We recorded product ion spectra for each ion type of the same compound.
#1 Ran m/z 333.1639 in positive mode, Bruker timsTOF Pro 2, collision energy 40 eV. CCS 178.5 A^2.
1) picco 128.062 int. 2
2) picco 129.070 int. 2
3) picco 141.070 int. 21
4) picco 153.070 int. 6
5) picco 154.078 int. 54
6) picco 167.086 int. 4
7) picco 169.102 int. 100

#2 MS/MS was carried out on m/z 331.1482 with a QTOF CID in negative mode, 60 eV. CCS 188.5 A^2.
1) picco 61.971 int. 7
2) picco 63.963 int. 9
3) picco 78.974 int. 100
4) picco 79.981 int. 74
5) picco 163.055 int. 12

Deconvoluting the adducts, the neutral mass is 332.1566 from 333.1639 as [M+H]+; 332.1555 from 331.1482 as [M-H]-.
1. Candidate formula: C18H24N2O2S
2. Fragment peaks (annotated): from the [M+H]+ precursor, 169.102 C13H13+, 167.086 C13H11+, 154.078 C12H10+, 153.070 C12H9+, 141.070 C11H9+
3. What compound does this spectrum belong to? 1-[(2-ethylnaphthalen-1-yl)methyl]piperidine-4-sulfonamide
4. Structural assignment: CCc1ccc2ccccc2c1CN1CCC(S(N)(=O)=O)CC1
